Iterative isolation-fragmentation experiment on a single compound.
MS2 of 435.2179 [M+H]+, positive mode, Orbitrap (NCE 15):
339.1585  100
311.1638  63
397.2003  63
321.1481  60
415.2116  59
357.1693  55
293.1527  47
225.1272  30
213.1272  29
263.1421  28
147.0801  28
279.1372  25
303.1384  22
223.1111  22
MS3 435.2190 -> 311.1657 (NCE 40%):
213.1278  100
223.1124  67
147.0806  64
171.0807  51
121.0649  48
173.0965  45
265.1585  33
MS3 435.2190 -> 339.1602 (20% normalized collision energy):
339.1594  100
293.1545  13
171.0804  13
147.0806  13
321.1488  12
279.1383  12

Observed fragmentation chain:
C24H32FO6+ -(C7H8O2)-> C17H24FO4+
C24H32FO6+ -(C6H8O)-> C18H24FO5+
Formula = C24H31FO6
Smiles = CC1(C)OC2CC3C4CCC5=CC(=O)C=CC5(C)C4(F)C(O)CC3(C)C2(C(=O)CO)O1
Name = Triamcinolone acetonide
